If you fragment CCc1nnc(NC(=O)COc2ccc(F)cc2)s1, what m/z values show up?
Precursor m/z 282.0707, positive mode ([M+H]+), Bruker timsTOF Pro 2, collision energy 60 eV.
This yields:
m/z 95.0293 intensiteit 100 "C6H4F+"; m/z 129.0359 intensiteit 55; m/z 73.0107 intensiteit 46; m/z 70.0525 intensiteit 37; m/z 75.0231 intensiteit 32 "C6H3+"; m/z 113.0174 intensiteit 25 "C4H5N2S+"; m/z 128.0283 intensiteit 22; m/z 84.9854 intensiteit 19 "C2HN2S+"; m/z 77.0387 intensiteit 14 "C6H5+"; m/z 97.0451 intensiteit 14 "C6H6F+"; m/z 75.0011 intensiteit 8; m/z 142.0439 intensiteit 6 "C5H8N3S+"; m/z 88.0210 intensiteit 5; m/z 123.0352 intensiteit 4; m/z 72.0030 intensiteit 4; m/z 96.0556 intensiteit 3; m/z 85.9697 intensiteit 3; m/z 131.0317 intensiteit 2; m/z 86.0058 intensiteit 2
